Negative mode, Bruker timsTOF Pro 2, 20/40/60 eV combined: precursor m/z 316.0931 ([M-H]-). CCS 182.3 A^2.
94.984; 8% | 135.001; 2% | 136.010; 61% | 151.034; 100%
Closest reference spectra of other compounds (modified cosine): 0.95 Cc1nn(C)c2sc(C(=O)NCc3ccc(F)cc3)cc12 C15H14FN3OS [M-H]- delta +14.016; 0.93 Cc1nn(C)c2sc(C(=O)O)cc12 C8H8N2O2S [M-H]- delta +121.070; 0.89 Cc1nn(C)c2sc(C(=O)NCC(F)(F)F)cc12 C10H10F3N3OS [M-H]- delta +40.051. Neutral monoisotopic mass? 317.0998. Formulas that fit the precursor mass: C16H16FN3OS (+1.8 ppm), C8H21ClN5O4P (-5.0 ppm), C9H17F2N3O7 (-9.7 ppm); 51 CHNOPSFCl formulas within 10 ppm. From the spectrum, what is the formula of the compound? C16H16FN3OS. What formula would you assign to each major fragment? 151.034 C7H7N2S-, 136.010 C6H4N2S-. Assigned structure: Cc1ccc(CNC(=O)c2cc3c(C)nn(C)c3s2)cc1F.
